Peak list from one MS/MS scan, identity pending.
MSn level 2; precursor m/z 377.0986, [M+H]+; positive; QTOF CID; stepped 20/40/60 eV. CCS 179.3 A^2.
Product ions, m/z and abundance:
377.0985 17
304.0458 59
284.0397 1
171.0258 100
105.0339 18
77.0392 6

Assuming [M+H]+, what neutral mass results? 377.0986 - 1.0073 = 376.0913 Da.
Candidates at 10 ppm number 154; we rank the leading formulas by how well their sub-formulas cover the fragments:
C17H16N2O8 +1.7 ppm, 100%
C18H12N6O4 -1.8 ppm, 100%
C15H18F2N2O5S +2.3 ppm, 100%
Peak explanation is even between C15H18F2N2O5S and C17H16N2O8. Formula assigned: C15H18F2N2O5S (+2.3 ppm, RDBE 7).
Fragment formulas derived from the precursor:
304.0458 C12H12F2NO4S+, loss of C3H7NO
105.0339 C7H5O+, loss of C8H14F2N2O4S
For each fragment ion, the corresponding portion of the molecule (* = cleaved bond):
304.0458 *C1CS(=O)(=O)CCN1Cc1cccc2c1OC(F)(F)O2
Identification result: 2-{4-[(2,2-difluoro-1,3-dioxaindan-4-yl)methyl]-1,1-dioxo-1lambda6-thiomorpholin-3-yl}-N-methylacetamide (C15H18F2N2O5S) with SMILES CNC(=O)CC1CS(=O)(=O)CCN1Cc1cccc2c1OC(F)(F)O2.
